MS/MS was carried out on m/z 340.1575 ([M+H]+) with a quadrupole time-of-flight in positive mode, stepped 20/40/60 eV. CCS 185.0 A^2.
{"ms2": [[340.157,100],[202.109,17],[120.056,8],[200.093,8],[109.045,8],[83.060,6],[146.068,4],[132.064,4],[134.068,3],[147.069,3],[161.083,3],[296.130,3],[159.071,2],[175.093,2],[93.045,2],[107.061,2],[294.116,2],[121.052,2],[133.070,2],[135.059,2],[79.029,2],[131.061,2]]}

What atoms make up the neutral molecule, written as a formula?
C18H18FN5O
Top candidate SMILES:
n1c(C)ccn1-c1ccc(N2CCOC(c3cccc(F)c3)C2)nn1
